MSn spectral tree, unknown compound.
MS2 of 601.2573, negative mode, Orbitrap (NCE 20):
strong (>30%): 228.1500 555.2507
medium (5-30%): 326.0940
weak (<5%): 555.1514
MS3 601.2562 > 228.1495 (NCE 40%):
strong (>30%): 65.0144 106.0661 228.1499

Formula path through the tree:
C32H34FN6O5- -(C18H16FN3O5)-> C14H18N3-
ADDUCT: [M+HCOO]-
FORMULA: C31H33FN6O3
CLASS: Organoheterocyclic compounds > Azoles > Pyrazoles
NAME: Pexmetinib
SMILES: Cc1ccc(-n2nc(C(C)(C)C)cc2NC(=O)NCc2cc(F)ccc2Oc2ccc3c(cnn3CCO)c2)cc1
